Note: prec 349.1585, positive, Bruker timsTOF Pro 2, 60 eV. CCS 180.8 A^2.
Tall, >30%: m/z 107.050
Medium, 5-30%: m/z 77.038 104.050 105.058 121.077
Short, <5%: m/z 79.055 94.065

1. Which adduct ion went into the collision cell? [M+H]+
2. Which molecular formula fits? C18H24N2O3S
3. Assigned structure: Cc1ccc(NC(C)CCc2ccc(O)cc2)cc1NS(C)(=O)=O
